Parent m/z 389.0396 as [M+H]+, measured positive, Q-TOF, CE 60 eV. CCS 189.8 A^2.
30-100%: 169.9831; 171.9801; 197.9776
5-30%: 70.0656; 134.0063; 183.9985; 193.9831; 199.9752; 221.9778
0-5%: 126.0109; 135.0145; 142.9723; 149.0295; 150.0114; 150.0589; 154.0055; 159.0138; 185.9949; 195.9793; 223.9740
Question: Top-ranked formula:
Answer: C15H17ClN2O4S2
Question: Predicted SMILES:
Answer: CN(C(=O)CC1Sc2ccc(Cl)cc2NC1=O)C1CCS(=O)(=O)C1
Question: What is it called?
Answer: 2-(6-chloro-3-oxo-3,4-dihydro-2H-1,4-benzothiazin-2-yl)-N-(1,1-dioxo-1lambda6-thiolan-3-yl)-N-methylacetamide
